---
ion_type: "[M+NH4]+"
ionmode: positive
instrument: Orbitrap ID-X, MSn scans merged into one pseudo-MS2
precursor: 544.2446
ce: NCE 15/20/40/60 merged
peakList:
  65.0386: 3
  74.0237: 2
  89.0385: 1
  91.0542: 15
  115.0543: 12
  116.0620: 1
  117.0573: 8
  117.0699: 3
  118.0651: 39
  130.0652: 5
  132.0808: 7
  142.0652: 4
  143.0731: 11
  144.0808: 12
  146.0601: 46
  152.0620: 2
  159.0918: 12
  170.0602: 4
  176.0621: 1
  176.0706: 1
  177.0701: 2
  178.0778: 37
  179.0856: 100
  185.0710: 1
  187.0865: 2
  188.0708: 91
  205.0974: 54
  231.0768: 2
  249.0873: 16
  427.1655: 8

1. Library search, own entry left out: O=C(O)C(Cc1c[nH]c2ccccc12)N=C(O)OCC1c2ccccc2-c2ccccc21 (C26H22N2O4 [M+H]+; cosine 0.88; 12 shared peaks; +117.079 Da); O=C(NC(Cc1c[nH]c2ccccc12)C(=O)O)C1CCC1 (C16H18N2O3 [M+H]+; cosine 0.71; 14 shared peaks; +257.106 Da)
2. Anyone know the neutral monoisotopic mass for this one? 526.2104
3. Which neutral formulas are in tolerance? C29H30ClF3N4 (-0.6 ppm), C31H30N2O6 (+0.7 ppm), C20H37F2N6O2PS2 (-3.3 ppm), C24H27FN8O5 (+3.7 ppm); 211 CHNOPSFCl formulas within 5 ppm
4. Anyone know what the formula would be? C31H30N2O6
5. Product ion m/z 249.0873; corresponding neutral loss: C19H21NO2
6. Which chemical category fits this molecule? Benzenoids > Fluorenes
7. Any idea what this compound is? Fmoc-D-Trp(Boc)-OH
8. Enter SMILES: CC(C)(C)OC(=O)n1cc(CC(NC(=O)OCC2c3ccccc3-c3ccccc32)C(=O)O)c2ccccc21
